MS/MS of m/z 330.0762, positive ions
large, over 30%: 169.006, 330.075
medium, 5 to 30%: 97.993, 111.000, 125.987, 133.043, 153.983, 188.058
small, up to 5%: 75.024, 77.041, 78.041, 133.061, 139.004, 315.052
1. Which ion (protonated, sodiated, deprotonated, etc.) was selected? [M+H]+
2. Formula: C15H12ClN5O2
3. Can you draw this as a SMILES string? C(=O)(Nc1ccc(-n2cnnn2)cc1)c1cc(Cl)ccc1OC
4. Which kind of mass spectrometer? Bruker timsTOF Pro 2
5. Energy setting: stepped 20/40/60 eV
6. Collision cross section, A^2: 186.1
